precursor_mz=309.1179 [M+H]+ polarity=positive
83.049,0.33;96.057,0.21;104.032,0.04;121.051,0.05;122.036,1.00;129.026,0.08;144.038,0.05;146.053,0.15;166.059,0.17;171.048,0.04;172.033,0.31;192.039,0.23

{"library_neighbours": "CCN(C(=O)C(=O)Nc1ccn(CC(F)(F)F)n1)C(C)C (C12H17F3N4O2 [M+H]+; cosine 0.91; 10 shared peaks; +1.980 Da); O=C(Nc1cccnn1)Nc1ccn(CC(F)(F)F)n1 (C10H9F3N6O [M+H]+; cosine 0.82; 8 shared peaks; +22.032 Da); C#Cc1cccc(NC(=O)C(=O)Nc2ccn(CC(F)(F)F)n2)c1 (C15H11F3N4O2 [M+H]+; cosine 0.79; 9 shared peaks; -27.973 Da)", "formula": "C11H15F3N4O3", "precursor_ion": "C11H16F3N4O3+", "fragments": "192.039 C6H5F3N3O+; 166.059 C5H7F3N3+; 129.026 C5H3F2N2+; 121.051 C5H5N4+; 83.049 C5H7O+", "groups": "alcohol; urea; pyrazole; trifluoromethyl", "smiles": "O=C(Nc1ccn(CC(F)(F)F)n1)NC1(CO)CCOC1", "instrument": "Bruker timsTOF Pro 2", "collision_energy": "60 eV", "ccs": "161.2"}
